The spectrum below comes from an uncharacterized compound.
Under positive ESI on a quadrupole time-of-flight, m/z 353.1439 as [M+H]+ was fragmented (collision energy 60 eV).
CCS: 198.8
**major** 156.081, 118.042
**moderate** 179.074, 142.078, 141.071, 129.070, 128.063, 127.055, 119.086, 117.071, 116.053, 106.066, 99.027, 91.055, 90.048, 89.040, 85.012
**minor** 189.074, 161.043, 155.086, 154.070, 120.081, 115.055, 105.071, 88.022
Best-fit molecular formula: C19H20N4OS
Compound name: 4-[(1H-1,2,3-benzotriazol-1-yl)methyl]-N-(thian-4-yl)benzamide
Inferred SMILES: n1nc2ccccc2n1Cc1ccc(C(=O)NC2CCSCC2)cc1
